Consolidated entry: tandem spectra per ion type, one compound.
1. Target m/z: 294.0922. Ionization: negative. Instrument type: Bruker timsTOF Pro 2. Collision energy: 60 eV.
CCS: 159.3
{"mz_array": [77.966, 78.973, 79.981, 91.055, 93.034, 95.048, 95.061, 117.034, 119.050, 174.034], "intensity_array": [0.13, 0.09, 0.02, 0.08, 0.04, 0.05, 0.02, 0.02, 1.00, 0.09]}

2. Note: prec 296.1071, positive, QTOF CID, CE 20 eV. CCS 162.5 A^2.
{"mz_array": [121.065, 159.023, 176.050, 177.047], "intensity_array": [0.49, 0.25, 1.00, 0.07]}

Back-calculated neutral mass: 295.0995 from 294.0922 as [M-H]-, 295.0998 from 296.1071 as [M+H]+.
FORMULA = C13H17N3O3S
FRAGMENTS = from the [M+H]+ precursor, 121.065 C8H9O+
NAME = N-[(1R)-1-(3-hydroxyphenyl)ethyl]-1,2-dimethyl-1H-imidazole-4-sulfonamide
SMILES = c1(C(C)NS(=O)(=O)c2cn(C)c(C)n2)cccc(O)c1
